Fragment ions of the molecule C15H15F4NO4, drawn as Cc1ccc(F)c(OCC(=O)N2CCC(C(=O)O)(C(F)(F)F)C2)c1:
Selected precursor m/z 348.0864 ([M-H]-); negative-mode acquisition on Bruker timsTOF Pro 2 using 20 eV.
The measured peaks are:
284.091 (int. 100) 162.056 (int. 87) 165.036 (int. 87) 137.041 (int. 86) 224.071 (int. 80) 182.062 (int. 57) 264.084 (int. 53) 125.041 (int. 33) 304.097 (int. 23) 146.041 (int. 21) 216.083 (int. 20) 244.079 (int. 18)
Ion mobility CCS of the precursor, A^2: 169.0
